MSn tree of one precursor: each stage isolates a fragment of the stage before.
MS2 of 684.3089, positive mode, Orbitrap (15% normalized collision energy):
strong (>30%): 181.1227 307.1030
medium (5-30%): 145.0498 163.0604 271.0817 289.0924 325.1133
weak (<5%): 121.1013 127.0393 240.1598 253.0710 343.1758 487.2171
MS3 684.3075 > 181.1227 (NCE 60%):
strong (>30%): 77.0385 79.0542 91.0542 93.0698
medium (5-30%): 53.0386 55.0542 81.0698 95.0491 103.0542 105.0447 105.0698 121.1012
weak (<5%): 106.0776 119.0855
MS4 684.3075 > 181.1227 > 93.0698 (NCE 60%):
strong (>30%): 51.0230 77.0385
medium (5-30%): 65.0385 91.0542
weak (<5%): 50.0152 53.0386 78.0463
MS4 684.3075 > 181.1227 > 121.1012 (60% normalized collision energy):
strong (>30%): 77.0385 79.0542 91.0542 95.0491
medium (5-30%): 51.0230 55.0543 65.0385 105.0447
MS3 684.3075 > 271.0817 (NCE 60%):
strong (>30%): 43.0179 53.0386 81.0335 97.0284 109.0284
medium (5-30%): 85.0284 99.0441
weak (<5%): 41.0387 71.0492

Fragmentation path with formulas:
C29H50NO17+ -(C18H33NO15)-> C11H17O2+ -(C4H8O2)-> C7H9+
C29H50NO17+ -(C18H33NO15)-> C11H17O2+ -(C2H4O2)-> C9H13+
C29H50NO17+ -(C17H35NO10)-> C12H15O7+
Which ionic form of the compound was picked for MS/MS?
[M+NH4]+
What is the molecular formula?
C29H46O17
Identify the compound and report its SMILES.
O=C(OC)C(C)=CCCC(C)(C=C)OC1OC(COC(=O)CC(C)(O)CC(=O)O)C(OC2OC(CO)C(O)C(O)C2O)C(O)C1O
